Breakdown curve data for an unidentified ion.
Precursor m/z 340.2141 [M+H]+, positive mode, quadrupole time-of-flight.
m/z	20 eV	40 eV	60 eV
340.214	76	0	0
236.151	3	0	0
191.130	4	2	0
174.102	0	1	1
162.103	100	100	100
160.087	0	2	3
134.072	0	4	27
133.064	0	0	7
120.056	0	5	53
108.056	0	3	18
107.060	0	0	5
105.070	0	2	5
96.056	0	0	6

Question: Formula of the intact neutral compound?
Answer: C19H25N5O
Question: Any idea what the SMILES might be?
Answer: CC(NC(=O)CNCC1CCCN1c1cccnn1)c1ccccc1
Question: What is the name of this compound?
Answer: N-(1-phenylethyl)-2-({[1-(pyridazin-3-yl)pyrrolidin-2-yl]methyl}amino)acetamide
